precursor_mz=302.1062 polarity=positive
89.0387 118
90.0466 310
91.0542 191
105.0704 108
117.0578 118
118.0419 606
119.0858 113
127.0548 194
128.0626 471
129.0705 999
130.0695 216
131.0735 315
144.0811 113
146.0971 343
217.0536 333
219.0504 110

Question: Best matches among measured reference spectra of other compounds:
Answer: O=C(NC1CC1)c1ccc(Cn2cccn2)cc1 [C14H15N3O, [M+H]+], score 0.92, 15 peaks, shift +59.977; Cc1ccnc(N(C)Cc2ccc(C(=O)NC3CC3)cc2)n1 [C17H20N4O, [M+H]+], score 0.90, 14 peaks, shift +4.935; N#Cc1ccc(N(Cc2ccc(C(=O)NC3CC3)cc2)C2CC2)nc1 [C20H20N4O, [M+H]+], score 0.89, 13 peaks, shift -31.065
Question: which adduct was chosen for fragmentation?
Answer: [M+H]+
Question: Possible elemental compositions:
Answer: C16H16ClN3O (+2.4 ppm), C8H20ClN5O3S (+4.6 ppm), C9H19NO10 (-6.6 ppm); 37 CHNOPSFCl formulas within 10 ppm
Question: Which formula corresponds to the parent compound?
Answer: C16H16ClN3O
Question: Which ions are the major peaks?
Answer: 217.0536 C12H10ClN2+; 146.0971 C10H12N+; 131.0735 C9H9N+
Question: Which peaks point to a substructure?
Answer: 91.0542 = benzyl/tropylium
Question: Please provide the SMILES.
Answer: O=C(NC1CC1)c1ccc(CNc2ccc(Cl)cn2)cc1
Question: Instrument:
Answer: Bruker timsTOF Pro 2
Question: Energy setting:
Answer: 40 eV
Question: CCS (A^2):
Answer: 177.2
